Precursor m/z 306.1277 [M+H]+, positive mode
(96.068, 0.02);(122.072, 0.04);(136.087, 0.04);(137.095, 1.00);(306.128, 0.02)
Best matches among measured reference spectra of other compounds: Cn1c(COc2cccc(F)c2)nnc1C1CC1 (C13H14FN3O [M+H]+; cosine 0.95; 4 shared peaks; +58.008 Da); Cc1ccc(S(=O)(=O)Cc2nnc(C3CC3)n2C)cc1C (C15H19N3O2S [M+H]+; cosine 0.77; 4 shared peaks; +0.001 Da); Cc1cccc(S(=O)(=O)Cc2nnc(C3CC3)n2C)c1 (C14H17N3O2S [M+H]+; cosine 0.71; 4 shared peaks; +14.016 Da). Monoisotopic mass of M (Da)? 305.1198. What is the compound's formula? C15H19N3O2S. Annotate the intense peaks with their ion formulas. 136.087 C7H10N3+, 122.072 C6H8N3+. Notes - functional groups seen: methoxy; benzene ring. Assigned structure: COCc1ccc(S(=O)Cc2nnc(C3CC3)n2C)cc1. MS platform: Bruker timsTOF Pro 2. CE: 20 eV. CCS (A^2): 166.1.
